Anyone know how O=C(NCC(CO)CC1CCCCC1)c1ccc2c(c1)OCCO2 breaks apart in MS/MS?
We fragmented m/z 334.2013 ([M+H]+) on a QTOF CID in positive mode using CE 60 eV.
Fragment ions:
- 107.0131,100.0 <C6H3O2+>
- 163.0395,84.6 <C9H7O3+>
- 135.0445,73.9 <C8H7O2+>
- 79.0542,12.2 <C6H7+>
- 77.0386,10.9 <C6H5+>
- 79.0180,5.3 <C5H3O+>
Ion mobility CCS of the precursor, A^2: 188.4
